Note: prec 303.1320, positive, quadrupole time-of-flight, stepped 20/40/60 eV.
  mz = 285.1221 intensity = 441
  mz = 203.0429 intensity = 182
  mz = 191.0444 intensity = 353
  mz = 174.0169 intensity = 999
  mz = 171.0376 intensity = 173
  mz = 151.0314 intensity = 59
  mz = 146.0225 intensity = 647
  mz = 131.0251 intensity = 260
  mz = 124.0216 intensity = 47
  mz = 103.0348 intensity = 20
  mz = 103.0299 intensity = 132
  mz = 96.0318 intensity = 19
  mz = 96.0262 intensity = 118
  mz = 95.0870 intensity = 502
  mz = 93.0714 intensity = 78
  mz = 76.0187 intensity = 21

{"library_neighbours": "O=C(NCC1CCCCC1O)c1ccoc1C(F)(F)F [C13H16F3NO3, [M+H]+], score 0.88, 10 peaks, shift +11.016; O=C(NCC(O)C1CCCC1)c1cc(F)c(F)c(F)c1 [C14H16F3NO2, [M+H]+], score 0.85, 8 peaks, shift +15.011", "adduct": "[M+H]+", "neutral_mass": "302.1242", "candidate_formulas": "C14H17F3N2O2 (+1.7 ppm), C11H24ClFN2O2S (+5.4 ppm), C16H18N2O4 (-6.4 ppm), C13H23N2O2PS (+9.7 ppm); 38 CHNOPSFCl formulas within 10 ppm", "formula": "C14H17F3N2O2", "groups": "amide, alcohol, pyridine, trifluoromethyl", "smiles": "C1CCC(C(O)CNC(=O)c2cccnc2C(F)(F)F)C1"}
